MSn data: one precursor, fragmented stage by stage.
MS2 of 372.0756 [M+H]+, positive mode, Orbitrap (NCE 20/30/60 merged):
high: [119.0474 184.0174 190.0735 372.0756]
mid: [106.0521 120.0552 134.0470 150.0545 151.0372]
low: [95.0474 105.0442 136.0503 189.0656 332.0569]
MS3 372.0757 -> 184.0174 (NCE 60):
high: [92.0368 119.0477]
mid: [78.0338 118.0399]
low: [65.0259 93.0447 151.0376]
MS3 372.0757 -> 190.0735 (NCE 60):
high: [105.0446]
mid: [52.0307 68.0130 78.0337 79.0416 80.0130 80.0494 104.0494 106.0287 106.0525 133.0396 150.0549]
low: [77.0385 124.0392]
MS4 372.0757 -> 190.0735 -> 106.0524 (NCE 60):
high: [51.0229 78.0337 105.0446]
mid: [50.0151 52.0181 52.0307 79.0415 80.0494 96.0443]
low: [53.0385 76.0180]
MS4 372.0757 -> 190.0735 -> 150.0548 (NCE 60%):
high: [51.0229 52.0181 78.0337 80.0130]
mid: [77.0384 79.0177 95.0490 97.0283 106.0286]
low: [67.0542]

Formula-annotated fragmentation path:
C16H14N5O4S+ -(C10H8N2O2)-> C6H6N3O2S+
C16H14N5O4S+ -(C6H4N3O2S)-> C10H10N2O2+ -(C2H2N)-> C8H8NO2+
- Which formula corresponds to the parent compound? C16H13N5O4S
- Name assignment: N-(CYANOMETHYL)-N-(2,3-DIHYDRO-1,4-BENZODIOXIN-6-YL)-[1,2,4]TRIAZOLO[4,3-A]PYRIDINE-6-SULFONAMIDE
- Resolved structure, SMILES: N#CCN(c1ccc2c(c1)OCCO2)S(=O)(=O)c1ccc2nncn2c1
